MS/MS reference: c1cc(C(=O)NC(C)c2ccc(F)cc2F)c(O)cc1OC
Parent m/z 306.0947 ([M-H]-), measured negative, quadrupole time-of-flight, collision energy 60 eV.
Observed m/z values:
73.008: 0.18 = C6H-
80.027: 0.09 = C5H4O-
90.034: 0.03 = C6H4N-
91.019: 0.32 = C6H3O-
93.014: 0.78 = C6H2F-
105.022: 1.00 = C6H3NO-
108.021: 0.26 = C6H4O2-
113.021: 0.08 = C6H3F2-
122.037: 0.04 = C7H6O2-
133.016: 0.60 = C7H3NO2-
135.009: 0.13 = C7H3O3-
136.018: 0.12
137.041: 0.03
148.040: 0.08 = C8H6NO2-
228.047: 0.03
229.030: 0.02
